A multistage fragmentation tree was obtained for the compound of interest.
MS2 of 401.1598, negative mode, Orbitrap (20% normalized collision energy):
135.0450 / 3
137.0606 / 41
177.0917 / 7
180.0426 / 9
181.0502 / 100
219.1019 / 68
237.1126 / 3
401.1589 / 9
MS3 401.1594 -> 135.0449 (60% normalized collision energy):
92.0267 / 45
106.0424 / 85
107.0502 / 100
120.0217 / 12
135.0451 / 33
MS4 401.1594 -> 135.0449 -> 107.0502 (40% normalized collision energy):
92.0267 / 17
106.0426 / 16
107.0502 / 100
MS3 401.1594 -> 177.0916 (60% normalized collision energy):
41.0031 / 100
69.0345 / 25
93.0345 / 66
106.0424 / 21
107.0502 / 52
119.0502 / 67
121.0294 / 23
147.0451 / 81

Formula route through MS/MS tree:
C22H25O7- -(C14H18O5)-> C8H7O2- -(CO)-> C7H7O-
C22H25O7- -(C11H12O5)-> C11H13O2-
Q: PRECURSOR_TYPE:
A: [M-H]-
Q: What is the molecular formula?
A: C22H26O7
Q: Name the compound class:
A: Organoheterocyclic compounds / Azaphilones
Q: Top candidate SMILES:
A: CCCC1=CC2=C(CO1)C(=O)C(C)(O)C(OC(=O)c1c(C)cc(OC)cc1O)C2
